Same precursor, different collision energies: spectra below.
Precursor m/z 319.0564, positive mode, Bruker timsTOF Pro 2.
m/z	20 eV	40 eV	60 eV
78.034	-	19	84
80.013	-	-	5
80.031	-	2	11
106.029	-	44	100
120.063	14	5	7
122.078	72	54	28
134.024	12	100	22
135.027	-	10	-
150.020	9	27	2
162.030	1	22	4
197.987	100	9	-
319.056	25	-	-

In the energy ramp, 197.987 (C7H4NO4S+) starts as the base peak and 106.029 (C6H4NO+) ends as it.
Adduct: [M+H]+
Fragments: 197.987 C7H4NO4S+, 122.078 C5H10F2N+, 120.063 C5H8F2N+, 106.029 C6H4NO+, 80.031 C2H4F2N+, 78.034 C5H4N+
Formula: C12H12F2N2O4S
Smiles: O=c1[nH]c2ccc(S(=O)(=O)N3CCCC3C(F)F)cc2o1
Name: 6-{[(2R)-2-(difluoromethyl)pyrrolidin-1-yl]sulfonyl}-2,3-dihydro-1,3-benzoxazol-2-one
